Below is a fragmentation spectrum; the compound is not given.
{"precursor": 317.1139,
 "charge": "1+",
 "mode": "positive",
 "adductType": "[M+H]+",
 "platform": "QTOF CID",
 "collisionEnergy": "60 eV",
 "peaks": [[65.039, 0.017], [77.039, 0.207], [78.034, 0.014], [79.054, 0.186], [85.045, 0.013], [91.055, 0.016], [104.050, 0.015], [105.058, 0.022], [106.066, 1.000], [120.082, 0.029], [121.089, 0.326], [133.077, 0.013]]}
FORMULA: C14H18F2N2O2S
NAME: 3-({5,5-difluoro-2-azaspiro[3.3]heptan-2-yl}sulfonyl)-N,N-dimethylaniline
SMILES: c1c(N(C)C)cccc1S(=O)(=O)N1CC2(CCC2(F)F)C1
